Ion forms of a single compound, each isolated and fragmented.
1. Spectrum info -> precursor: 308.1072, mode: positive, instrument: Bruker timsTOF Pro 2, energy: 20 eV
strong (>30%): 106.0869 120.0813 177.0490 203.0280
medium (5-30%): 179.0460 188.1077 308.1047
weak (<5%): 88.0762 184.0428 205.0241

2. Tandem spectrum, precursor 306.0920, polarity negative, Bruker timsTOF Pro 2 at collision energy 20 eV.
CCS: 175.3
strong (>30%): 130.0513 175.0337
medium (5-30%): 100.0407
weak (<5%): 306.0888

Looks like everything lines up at 307.0999 from 308.1072 as [M+H]+, 307.0993 from 306.0920 as [M-H]- neutral.
{"formula": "C14H17N3O3S", "fragments": "from the [M-H]- precursor, 175.0337 C9H7N2S-; 130.0513 C5H8NO3-; 100.0407 C4H6NO2-", "smiles": "CC(CO)(CO)NC(=O)Nc1ncc(-c2ccccc2)s1"}
